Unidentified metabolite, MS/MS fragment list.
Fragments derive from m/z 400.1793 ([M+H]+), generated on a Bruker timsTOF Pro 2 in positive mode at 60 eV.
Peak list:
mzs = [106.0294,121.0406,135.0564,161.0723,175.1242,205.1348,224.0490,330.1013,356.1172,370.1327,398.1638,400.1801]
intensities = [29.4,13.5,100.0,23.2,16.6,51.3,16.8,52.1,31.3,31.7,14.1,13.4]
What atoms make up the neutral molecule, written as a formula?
C22H26ClN3O2
Enter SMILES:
CC1CCN(c2ccc(C(=O)N3CCOC(c4ccc(Cl)cc4)C3)cn2)CC1
